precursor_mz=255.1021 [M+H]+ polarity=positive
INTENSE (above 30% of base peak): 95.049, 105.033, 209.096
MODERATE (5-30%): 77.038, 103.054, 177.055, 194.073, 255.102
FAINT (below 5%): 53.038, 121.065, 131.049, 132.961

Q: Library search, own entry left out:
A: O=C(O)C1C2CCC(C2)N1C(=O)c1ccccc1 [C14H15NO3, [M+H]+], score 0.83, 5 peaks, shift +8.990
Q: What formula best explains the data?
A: C16H14O3
Q: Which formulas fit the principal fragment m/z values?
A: 209.096 C15H13O+; 177.055 C10H9O3+; 105.033 C7H5O+
Q: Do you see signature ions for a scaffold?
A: 105.033 = benzoyl, 77.038 = phenyl
Q: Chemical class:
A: Benzenoids > Benzene and substituted derivatives > Benzophenones
Q: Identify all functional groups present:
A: carboxylic acid; ketone; benzene ring
Q: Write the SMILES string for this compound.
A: CC(C(=O)O)c1cccc(C(=O)c2ccccc2)c1
Q: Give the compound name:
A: Dexketoprofen
Q: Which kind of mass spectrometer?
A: Orbitrap ID-X
Q: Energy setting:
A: NCE 20/30/60 merged
